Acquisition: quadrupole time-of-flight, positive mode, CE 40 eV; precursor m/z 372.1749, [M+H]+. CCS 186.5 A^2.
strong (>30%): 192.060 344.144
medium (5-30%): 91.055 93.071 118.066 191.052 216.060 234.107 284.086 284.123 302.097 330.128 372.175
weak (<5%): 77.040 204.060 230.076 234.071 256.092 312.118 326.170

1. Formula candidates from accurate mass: C13H25N9S2 (+0.5 ppm), C15H28F2NO5P (+0.8 ppm), C20H25N3O2S (+2.4 ppm), C18H27FNO4P (+3.9 ppm), C22H26ClNO2 (+6.5 ppm); 68 CHNOPSFCl formulas within 10 ppm
2. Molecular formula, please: C20H25N3O2S
3. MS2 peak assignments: 344.144 C18H22N3O2S+; 302.097 C15H16N3O2S+; 234.107 C12H16N3S+; 216.060 C11H10N3S+; 192.060 C9H10N3S+
4. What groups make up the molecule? lactone; thioether; benzene ring
5. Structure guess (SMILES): CCCn1c(SCC2CC3(CCC3)C(=O)O2)nnc1-c1cccc(C)c1
6. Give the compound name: 7-({[5-(3-methylphenyl)-4-propyl-4H-1,2,4-triazol-3-yl]sulfanyl}methyl)-6-oxaspiro[3.4]octan-5-one
